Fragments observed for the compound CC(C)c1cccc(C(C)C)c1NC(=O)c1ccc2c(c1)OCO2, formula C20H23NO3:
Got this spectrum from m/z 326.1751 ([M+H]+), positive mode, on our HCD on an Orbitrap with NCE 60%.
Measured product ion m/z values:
{"mz": [92.049,95.049,111.044,120.044,123.044,149.023,242.081], "height": [4,5,2,11,5,100,6], "assignment": ["C6H6N+","C6H7O+","","C7H6NO+","C7H7O2+","C8H5O3+","C14H12NO3+"]}
